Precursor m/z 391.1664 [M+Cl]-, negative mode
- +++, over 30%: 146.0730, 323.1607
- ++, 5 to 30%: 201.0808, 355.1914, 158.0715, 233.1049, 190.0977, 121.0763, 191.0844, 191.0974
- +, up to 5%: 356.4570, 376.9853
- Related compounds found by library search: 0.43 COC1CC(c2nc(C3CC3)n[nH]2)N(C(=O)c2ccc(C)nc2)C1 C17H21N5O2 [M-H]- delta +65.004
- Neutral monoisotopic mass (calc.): 356.1961
- Anyone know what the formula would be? C18H24N6O2
- Precursor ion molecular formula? C18H24ClN6O2-
- Determine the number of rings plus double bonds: 10
- Enter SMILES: CCc1nnc(C)cc1C(=O)N1CC(OC)CC1c1nc(C2CC2)n[nH]1
- Compound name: 4-[(2S,4R)-2-(3-cyclopropyl-1H-1,2,4-triazol-5-yl)-4-methoxypyrrolidine-1-carbonyl]-3-ethyl-6-methylpyridazine
- MS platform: Bruker timsTOF Pro 2
- Energy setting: 40 eV
- Collision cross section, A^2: 269.9
